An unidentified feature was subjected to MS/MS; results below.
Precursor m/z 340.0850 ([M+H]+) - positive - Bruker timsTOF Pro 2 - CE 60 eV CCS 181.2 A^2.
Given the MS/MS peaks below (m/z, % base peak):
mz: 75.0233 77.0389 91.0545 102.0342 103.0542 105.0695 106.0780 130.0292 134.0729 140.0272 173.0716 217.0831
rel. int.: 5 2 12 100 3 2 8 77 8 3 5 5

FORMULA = C18H14ClN3O2
SMILES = N#Cc1ccc(C(=O)N2CCNC(=O)C2c2ccccc2Cl)cc1
